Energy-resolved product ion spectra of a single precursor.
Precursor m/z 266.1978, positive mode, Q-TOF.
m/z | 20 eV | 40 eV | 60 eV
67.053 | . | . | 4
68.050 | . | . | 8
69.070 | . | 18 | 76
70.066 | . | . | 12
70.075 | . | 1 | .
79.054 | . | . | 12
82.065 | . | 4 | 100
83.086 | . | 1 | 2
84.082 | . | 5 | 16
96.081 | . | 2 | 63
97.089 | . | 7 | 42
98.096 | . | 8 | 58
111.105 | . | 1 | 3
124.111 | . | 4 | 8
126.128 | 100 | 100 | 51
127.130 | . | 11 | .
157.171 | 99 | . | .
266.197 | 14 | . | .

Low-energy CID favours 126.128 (C8H16N+), whereas high-energy CID favours 82.065 (C5H8N+).
{"adduct": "[M+H]+", "fragments": "157.171 C9H21N2+; 126.128 C8H16N+; 98.096 C6H12N+; 97.089 C6H11N+; 96.081 C6H10N+; 84.082 C5H10N+; 82.065 C5H8N+; 79.054 C6H7+", "formula": "C13H23N5O", "smiles": "CCN1CCC(N(C)C(=O)Nc2cn[nH]c2)C(C)C1"}
